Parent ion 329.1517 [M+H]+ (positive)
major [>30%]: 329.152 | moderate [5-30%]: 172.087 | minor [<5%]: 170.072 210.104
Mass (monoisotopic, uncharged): 328.1448
Formulas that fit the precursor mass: C16H17FN6O (-1.1 ppm), C13H26FO6P (-2.1 ppm), C12H26Cl2N4O2 (+3.5 ppm); 25 CHNOPSFCl formulas within 5 ppm
What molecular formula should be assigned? C16H17FN6O
Proposed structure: Cc1nc(N(C)CC2CN(c3ccc(C#N)cn3)C2)[nH]c(=O)c1F
Instrument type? Orbitrap ID-X
Energy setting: 20% (normalized)
